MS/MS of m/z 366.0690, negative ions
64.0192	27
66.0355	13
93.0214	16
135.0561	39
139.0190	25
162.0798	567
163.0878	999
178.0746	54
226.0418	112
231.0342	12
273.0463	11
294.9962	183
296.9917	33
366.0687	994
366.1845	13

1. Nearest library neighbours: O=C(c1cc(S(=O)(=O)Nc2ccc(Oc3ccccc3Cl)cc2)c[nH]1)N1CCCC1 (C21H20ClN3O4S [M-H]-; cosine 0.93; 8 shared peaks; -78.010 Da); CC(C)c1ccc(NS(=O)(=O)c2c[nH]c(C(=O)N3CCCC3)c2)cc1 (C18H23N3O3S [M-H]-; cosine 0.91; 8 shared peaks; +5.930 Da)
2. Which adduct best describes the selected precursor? [M-H]-
3. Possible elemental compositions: C16H18ClN3O3S (+1.5 ppm), C10H16F2N7O2PS (-7.9 ppm), C12H19F5NO2PS (-8.6 ppm); 140 CHNOPSFCl formulas within 10 ppm
4. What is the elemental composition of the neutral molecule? C16H18ClN3O3S
5. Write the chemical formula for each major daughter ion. 294.9962 C12H8ClN2O3S-; 163.0878 C9H11N2O-; 135.0561 C7H7N2O-
6. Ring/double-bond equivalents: 9
7. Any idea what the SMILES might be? Cc1ccc(NS(=O)(=O)c2c[nH]c(C(=O)N3CCCC3)c2)cc1Cl
8. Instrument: Bruker timsTOF Pro 2
9. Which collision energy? 20/40/60 eV combined
10. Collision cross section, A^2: 186.2
